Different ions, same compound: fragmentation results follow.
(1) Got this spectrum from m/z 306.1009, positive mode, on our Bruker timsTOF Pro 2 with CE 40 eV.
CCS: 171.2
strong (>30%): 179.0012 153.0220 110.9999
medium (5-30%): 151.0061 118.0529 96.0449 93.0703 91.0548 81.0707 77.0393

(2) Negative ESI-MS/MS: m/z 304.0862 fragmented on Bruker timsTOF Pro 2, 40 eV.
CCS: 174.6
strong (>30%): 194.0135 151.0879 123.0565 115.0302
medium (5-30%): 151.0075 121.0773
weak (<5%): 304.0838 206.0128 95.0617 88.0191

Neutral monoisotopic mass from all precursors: 305.0936 from 306.1009 as [M+H]+, 305.0935 from 304.0862 as [M-H]-.
Deduce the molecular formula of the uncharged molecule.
C15H16ClN3O2
What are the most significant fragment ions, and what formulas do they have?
from the [M-H]- precursor, 206.0128 C9H5ClN3O-; 194.0135 C8H5ClN3O-; 151.0075 C7H4ClN2-; 115.0302 C7H3N2-
SMILES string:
C1(C2OCCC2Nc2nc(-c3cccc(Cl)c3)no2)CC1
